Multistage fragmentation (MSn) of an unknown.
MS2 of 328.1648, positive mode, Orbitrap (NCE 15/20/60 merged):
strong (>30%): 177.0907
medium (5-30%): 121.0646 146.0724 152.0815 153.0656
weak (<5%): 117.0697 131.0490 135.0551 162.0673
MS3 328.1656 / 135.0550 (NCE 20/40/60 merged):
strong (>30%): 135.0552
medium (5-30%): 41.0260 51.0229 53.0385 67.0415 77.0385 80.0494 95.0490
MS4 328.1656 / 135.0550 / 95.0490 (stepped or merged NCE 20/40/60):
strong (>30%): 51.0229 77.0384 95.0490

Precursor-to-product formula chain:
C18H22N3O3+, minus C11H15NO2 gives C7H7N2O+, minus CN2 gives C6H7O+
Adduct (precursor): [M+H]+. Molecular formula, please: C18H21N3O3. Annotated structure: COc1cc2c(cc1OC)C(NC(=O)c1n[nH]c3c1CCC3)CC2.
